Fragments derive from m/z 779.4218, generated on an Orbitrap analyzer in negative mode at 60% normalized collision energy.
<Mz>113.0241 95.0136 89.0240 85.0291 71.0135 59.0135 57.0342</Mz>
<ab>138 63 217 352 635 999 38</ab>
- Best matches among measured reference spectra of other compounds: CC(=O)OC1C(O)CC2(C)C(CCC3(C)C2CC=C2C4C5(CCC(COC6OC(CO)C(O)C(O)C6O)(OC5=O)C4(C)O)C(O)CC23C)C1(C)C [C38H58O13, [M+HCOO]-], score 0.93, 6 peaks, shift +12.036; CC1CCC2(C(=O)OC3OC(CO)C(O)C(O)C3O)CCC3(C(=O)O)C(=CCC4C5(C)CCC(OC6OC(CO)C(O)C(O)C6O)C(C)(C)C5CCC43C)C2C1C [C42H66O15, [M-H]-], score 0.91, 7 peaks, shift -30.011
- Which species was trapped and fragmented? [M-H]-
- Chemical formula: C41H64O14
- Main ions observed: 113.0241 C5H5O3-, 89.0240 C3H5O3-, 85.0291 C4H5O2-, 71.0135 C3H3O2-, 59.0135 C2H3O2-
- Which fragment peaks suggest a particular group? 113.0241 = hexuronic-acid or hexose ring fragment; 59.0135 = acetate or sugar cross-ring ion
- From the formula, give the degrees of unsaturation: 10
- Putative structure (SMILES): CC1(C)CCC2(C(=O)O)CCC3(C)C(=CCC4C5(C)CCC(OC6OC(C(=O)O)C(OC7OCC(O)C(O)C7O)C(O)C6O)C(C)(C)C5CCC43C)C2C1O
